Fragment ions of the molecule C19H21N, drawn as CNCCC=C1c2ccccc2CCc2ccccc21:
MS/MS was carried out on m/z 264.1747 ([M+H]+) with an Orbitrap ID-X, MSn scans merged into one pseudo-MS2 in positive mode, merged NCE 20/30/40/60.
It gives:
large, over 30%	91.0542 [C7H7+],117.0699 [C9H9+],105.0699 [C8H9+],233.1328 [C18H17+],191.0857 [C15H11+],202.0778 [C16H10+],65.0386 [C5H5+],189.0701 [C15H9+]
medium, 5 to 30%	115.0543 [C9H7+],264.1750 [C19H22N+],200.0622,51.0230 [C4H3+],77.0386 [C6H5+],79.0542 [C6H7+],165.0700,190.0779 [C15H10+],201.0701,203.0859 [C16H11+],155.0856 [C12H11+]
